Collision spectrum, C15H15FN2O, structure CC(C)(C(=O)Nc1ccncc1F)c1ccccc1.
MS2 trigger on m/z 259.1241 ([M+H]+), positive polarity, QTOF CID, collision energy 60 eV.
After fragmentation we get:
77.039 27
86.041 25
91.055 999
93.046 28
96.025 87 C5H3FN+
103.055 24 C8H7+
113.052 368 C5H6FN2+
119.086 50
Ion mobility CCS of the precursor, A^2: 159.7
